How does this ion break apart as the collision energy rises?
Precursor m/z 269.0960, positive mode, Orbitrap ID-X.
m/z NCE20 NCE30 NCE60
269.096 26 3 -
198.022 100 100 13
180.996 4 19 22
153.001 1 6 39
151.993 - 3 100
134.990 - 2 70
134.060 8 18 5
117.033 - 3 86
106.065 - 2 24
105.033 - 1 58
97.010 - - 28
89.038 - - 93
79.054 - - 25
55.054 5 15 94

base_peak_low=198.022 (C8H8NO3S+); base_peak_high=151.993 (C7H4O2S+)
1. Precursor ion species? [M+H]+
2. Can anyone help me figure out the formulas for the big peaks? 198.022 C8H8NO3S+; 180.996 C8H5O3S+; 153.001 C7H5O2S+; 151.993 C7H4O2S+; 134.990 C7H3OS+; 134.060 C8H8NO+; 117.033 C8H5O+; 106.065 C7H8N+
3. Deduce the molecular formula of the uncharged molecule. C12H16N2O3S
4. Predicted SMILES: Cc1ccc(S(N)(=O)=O)c(C(=O)NCC2CC2)c1
